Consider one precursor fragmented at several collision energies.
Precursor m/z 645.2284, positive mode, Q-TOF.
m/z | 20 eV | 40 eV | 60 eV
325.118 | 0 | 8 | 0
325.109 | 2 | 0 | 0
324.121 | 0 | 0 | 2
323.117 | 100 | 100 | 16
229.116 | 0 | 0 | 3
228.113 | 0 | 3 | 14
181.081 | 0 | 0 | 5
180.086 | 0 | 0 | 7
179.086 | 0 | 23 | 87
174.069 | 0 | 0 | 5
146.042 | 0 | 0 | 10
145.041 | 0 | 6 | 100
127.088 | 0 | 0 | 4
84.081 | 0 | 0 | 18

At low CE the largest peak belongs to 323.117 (C14H19N4O3S+); by high CE, 145.041 (C8H5N2O+) is largest.
The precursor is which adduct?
[2M+H]+
Base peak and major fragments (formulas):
323.117 C14H19N4O3S+; 228.113 C13H14N3O+; 145.041 C8H5N2O+; 84.081 C5H10N+
What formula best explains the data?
C14H18N4O3S
Give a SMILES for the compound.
CS(=O)(=O)NC1CCCN(C(=O)c2n[nH]c3ccccc23)C1
